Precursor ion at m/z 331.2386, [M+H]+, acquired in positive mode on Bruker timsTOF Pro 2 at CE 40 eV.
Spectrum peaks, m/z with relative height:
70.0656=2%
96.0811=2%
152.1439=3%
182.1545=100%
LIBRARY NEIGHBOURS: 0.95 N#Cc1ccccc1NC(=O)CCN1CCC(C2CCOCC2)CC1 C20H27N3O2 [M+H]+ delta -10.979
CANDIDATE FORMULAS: C20H30N2O2 (+1.8 ppm), C10H28F2N8O2 (+3.0 ppm), C19H35ClO2 (-3.7 ppm), C15H30F4N2O (+5.7 ppm), C13H27FN8O (+6.5 ppm); 14 CHNOPSFCl formulas within 10 ppm
FORMULA: C20H30N2O2
FRAGMENTS: 182.1545 C11H20NO+
SMILES: CN(C(=O)CCN1CCC(C2CCOCC2)CC1)c1ccccc1
NAME: N-methyl-3-[4-(oxan-4-yl)piperidin-1-yl]-N-phenylpropanamide
